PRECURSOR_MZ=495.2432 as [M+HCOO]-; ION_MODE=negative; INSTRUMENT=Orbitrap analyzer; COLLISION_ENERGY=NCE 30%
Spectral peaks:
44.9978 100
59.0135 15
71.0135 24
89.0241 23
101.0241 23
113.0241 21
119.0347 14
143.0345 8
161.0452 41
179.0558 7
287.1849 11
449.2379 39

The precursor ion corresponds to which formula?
C22H39O12-
Mass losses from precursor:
CH2O2 (formic acid from the adduct) to 449.2379
Empirical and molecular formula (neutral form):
C21H38O10
Any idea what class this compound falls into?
Terpene glycosides
Natural-product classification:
Terpenoids / Sesquiterpenoids
Can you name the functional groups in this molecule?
alcohol, glycoside
SMILES:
CC(C)(OC1OC(CO)C(O)C(O)C1O)C1CCC(O)(CO)C2CC(O)C(C)(O)C2C1
Assigned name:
Atractyloside B
Organisms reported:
Atractylodes lancea, Atractylodes japonica, Atractylodes macrocephala
